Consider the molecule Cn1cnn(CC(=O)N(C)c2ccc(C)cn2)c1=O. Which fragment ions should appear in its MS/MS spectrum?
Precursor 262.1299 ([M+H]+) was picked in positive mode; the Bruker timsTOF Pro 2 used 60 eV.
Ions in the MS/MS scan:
mass=92.0504;height=1.00
mass=94.0660;height=0.29
mass=106.0660;height=0.08
mass=107.0614;height=0.07
mass=108.0688;height=0.31
mass=108.0812;height=0.08
mass=112.0515;height=0.10
mass=119.0606;height=0.07
mass=121.0767;height=0.07
mass=123.0928;height=0.18
mass=135.0922;height=0.50
mass=163.0869;height=0.11
